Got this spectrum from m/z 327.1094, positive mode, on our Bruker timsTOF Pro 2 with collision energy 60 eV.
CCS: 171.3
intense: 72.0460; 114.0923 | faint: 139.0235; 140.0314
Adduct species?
[M+H]+
Possible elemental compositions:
C14H16F2N4OS (+2.6 ppm), C12H22O8S (-4.3 ppm), C10H23N4O2PS2 (+6.5 ppm), C13H24ClFN2S2 (-9.9 ppm); 63 CHNOPSFCl formulas within 10 ppm
What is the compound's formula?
C14H16F2N4OS
Annotate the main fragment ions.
114.0923 C6H12NO+; 72.0460 C3H6NO+
Which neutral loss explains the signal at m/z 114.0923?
C8H5F2N3S
Annotated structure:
CN(C)C(=O)CCCSc1n[nH]c(-c2cc(F)cc(F)c2)n1
